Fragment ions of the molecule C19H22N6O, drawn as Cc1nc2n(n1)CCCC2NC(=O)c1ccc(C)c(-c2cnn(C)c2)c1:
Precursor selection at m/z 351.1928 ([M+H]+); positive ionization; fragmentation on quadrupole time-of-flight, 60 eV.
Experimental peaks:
mz,intensity,formula
156.0687,100,C10H8N2+
130.0655,94,C9H8N+
144.0812,86,C10H10N+
155.0609,53,C10H7N2+
103.0544,51,C8H7+
171.0919,48,C11H11N2+
115.0546,43,
127.0546,41,
143.0734,41,C10H9N+
117.0702,36,
154.0657,32,C11H8N+
170.0844,27,C11H10N2+
